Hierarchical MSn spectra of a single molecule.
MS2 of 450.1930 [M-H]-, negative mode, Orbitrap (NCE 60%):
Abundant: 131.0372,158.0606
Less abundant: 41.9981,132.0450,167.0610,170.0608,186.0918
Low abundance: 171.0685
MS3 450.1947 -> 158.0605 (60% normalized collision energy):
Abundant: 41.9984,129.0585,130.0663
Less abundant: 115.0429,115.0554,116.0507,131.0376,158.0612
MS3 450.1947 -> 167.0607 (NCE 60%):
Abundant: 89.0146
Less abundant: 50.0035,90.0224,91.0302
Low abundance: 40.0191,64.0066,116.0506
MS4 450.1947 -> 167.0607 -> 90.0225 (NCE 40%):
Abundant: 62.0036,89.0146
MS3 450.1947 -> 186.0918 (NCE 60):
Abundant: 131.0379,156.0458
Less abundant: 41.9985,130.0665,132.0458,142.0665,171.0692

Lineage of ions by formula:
C27H24N5O2- -(C17H16N4O)-> C10H8NO-
C27H24N5O2- -(C16H17N3O2)-> C11H7N2-
C27H24N5O2- -(C15H12N4O)-> C12H12NO-
What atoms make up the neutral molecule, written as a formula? C27H25N5O2
Annotated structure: Cc1nn(-c2ccccc2)c2nc(C(=O)N3CCC(C4C(=O)Nc5ccccc54)CC3)ccc12
